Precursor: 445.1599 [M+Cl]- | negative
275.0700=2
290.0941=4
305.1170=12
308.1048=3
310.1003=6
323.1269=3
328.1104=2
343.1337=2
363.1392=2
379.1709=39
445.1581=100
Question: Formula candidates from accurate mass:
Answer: C22H28F2O5 (0.0 ppm), C20H37Cl2O2P (-0.8 ppm), C19H29F3O6 (-2.7 ppm); 56 CHNOPSFCl formulas within 5 ppm
Question: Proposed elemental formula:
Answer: C22H28F2O5
Question: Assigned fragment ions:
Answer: 379.1709 C21H25F2O4-
Question: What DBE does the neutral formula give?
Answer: 8
Question: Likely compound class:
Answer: Steroids and steroid derivatives / Hydroxysteroids
Question: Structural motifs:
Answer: ketone, alcohol, steroid-type tetracycle
Question: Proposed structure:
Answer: C1C(F)C2=CC(=O)C=CC2(C)C2(F)C(O)CC3(C)C(CC(C)C3(O)C(=O)CO)C12
Question: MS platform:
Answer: Orbitrap ID-X
Question: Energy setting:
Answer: NCE 20/30/60 merged
